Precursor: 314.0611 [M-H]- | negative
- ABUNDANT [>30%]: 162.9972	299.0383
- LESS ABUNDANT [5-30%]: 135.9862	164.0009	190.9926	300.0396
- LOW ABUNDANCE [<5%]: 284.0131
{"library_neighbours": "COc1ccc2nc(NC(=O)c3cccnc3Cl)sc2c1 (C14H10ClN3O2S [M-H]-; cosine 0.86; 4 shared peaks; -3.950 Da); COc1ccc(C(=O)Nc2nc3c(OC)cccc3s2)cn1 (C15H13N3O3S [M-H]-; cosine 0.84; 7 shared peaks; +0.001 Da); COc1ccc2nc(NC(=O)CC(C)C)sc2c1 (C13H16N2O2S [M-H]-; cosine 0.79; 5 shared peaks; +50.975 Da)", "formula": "C15H13N3O3S", "fragments": "299.0383 C14H9N3O3S-, 190.9926 C8H3N2O2S-, 162.9972 C7H3N2OS-", "smiles": "COc1ccc2nc(NC(=O)c3ccc(OC)nc3)sc2c1", "instrument": "Bruker timsTOF Pro 2", "collision_energy": "40 eV", "ccs": "175.2"}
